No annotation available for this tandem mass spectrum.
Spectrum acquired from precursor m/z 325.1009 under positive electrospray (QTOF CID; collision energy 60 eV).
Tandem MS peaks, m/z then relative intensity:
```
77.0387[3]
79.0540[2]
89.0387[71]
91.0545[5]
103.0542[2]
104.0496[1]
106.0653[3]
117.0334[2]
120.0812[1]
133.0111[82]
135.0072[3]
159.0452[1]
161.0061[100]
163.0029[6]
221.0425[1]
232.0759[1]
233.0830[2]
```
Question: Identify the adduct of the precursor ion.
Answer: [M+H]+
Question: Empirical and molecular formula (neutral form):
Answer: C18H16N2O2S
Question: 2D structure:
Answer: CNC(=O)c1ccc(C)c(NC(=O)c2csc3ccccc23)c1
